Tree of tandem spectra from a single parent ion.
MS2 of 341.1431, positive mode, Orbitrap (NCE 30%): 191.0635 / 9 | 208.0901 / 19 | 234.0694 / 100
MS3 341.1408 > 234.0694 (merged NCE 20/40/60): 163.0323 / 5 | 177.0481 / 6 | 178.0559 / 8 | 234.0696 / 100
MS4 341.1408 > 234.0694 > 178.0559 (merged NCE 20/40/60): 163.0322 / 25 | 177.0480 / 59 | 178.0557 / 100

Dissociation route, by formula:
C18H21N4OS+ -(C7H9N)-> C11H12N3OS+ -(C2H2NO)-> C9H10N2S+
Adduct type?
[M+H]+
Suggest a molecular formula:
C18H20N4OS
Q: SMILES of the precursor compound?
Cc1ccccc1NC(=O)NCCc1nc(-c2cccs2)cn1C
